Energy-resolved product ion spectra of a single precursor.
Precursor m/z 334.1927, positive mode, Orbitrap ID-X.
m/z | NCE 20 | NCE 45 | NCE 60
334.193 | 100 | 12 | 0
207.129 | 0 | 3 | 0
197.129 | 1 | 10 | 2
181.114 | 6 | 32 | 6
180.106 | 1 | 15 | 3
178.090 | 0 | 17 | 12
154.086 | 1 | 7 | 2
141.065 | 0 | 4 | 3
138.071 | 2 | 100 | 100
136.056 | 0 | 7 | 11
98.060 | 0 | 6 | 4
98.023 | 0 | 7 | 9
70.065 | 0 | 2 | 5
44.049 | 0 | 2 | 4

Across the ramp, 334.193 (C18H25FN3O2+) is the base peak at the low end and 138.071 (C8H9FN+) at the high end.
Give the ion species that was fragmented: [M+H]+. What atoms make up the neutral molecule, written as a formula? C18H24FN3O2. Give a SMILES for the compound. CC(C)CN1C(=O)CC(N2CCN(c3ccc(F)cc3)CC2)C1=O.
